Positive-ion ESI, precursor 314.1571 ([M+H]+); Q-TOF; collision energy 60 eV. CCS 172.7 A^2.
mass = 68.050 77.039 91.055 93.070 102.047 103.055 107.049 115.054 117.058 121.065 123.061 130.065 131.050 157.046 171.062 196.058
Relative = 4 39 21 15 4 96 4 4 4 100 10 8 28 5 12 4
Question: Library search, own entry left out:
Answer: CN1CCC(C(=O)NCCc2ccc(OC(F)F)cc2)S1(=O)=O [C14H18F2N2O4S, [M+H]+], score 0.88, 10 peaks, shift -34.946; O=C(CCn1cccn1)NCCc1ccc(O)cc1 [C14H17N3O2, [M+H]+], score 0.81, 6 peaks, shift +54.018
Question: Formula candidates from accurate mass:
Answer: C11H25ClFN5S (-1.6 ppm), C16H21F2NO3 (+2.8 ppm), C19H20FNO2 (+6.4 ppm), C15H23NO6 (-8.7 ppm), C14H21ClFN5 (+9.2 ppm); 27 CHNOPSFCl formulas within 10 ppm
Question: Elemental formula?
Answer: C16H21F2NO3
Question: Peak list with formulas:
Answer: 131.050 C9H7O+, 103.055 C8H7+, 77.039 C6H5+
Question: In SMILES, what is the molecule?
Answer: c1ccc(C2CN(CC3CCOC3)CCO2)cc1OC(F)F
Question: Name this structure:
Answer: 2-[3-(difluoromethoxy)phenyl]-4-[(oxolan-3-yl)methyl]morpholine
